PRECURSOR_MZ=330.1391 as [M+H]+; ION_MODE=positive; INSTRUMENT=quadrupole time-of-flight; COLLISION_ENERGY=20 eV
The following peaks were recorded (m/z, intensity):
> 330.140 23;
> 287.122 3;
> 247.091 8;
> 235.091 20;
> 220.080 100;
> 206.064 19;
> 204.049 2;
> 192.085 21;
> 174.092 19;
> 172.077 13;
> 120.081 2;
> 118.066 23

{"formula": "C16H19N5OS", "smiles": "Cc1ccc(N2CCC(SCc3nnnn3C3CC3)C2=O)cc1"}
